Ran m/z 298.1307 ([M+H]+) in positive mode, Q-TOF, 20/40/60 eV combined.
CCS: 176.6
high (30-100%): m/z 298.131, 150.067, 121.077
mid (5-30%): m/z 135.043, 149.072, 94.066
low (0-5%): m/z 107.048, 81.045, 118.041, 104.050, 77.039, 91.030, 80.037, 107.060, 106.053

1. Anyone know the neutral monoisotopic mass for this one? 297.1226
2. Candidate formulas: C12H16FN5O3 (-1.0 ppm), C15H15N5O2 (+2.9 ppm), C10H13F2N9 (-9.3 ppm), C8H20FN7S2 (+9.6 ppm); 26 CHNOPSFCl formulas within 10 ppm
3. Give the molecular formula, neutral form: C15H15N5O2
4. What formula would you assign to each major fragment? 150.067 C7H8N3O+, 121.077 C7H9N2+, 94.066 C6H8N+
5. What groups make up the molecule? methoxy, pyridine, imidazole
6. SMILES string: COc1ccc(-c2noc(C3CCn4cncc4C3)n2)cn1
